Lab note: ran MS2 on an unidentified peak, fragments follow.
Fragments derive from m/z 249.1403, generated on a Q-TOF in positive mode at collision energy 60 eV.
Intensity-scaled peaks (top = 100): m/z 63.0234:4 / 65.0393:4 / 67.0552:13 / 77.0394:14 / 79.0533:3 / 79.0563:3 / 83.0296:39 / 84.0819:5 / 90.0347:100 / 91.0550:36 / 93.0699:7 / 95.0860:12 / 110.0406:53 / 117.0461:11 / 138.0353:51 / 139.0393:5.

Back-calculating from [M+H]+, 249.1403 - 1.0073 yields a neutral mass of 248.1330 Da.
10 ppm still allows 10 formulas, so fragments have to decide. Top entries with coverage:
C14H17FN2O +2.1 ppm, 99%
C11H18F2N2O2 -2.5 ppm, 83%
C17H16N2 +6.8 ppm, 72%
C14H20N2S -6.8 ppm, 59%
C7H14F2N8 +8.4 ppm, 68%
On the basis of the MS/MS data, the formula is C14H17FN2O (+2.1 ppm; 7 rings and double bonds).
Proposed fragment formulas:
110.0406 C6H5FN+, loss of C8H13NO
95.0860 C7H11+, loss of C7H7FN2O
93.0699 C7H9+, loss of C7H9FN2O
84.0819 C5H10N+, loss of C9H8FNO
79.0533 C6H7+, loss of C8H11FN2O
67.0552 C5H7+, loss of C9H11FN2O
63.0234 C5H3+, loss of C9H15FN2O
Pieces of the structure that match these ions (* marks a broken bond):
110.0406 *Nc1cccc(F)c1*
95.0860 *CCC1(*)CCCC1
93.0699 *CCC1(*)CCCC1
84.0819 *NC1(*)CCCC1
Correct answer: N#Cc1c(F)cccc1NC1(CCO)CCCC1 with formula C14H17FN2O
